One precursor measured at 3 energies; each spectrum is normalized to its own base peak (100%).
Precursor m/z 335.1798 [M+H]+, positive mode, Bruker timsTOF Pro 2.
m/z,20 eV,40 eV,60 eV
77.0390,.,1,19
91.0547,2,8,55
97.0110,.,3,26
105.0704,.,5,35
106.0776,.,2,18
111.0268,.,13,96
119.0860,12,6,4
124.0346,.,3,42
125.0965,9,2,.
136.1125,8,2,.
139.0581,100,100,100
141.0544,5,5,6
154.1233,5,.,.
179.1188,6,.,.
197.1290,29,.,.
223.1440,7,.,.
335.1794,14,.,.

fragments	197.1290 C10H17N2O2+, 139.0581 C8H11S+, 124.0346 C7H8S+, 119.0860 C9H11+, 111.0268 C6H7S+, 106.0776 C8H10+, 105.0704 C8H9+, 97.0110 C5H5S+
formula	C18H26N2O2S
smiles	Cc1cc(C(C)NC(=O)NCC23CC2COC32CCC2)c(C)s1
